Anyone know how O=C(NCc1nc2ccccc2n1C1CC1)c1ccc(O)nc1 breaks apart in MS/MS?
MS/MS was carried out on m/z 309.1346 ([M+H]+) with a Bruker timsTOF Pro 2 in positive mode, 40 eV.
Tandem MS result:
94.029 , 11 (C5H4NO+)
122.024 , 60 (C6H4NO2+)
129.045 , 3 (C8H5N2+)
130.065 , 4
131.060 , 2 (C8H7N2+)
143.061 , 7 (C9H7N2+)
156.069 , 22 (C10H8N2+)
159.092 , 2 (C10H11N2+)
169.077 , 15 (C11H9N2+)
171.092 , 100 (C11H11N2+)
188.118 , 4 (C11H14N3+)
Collision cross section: 175.1
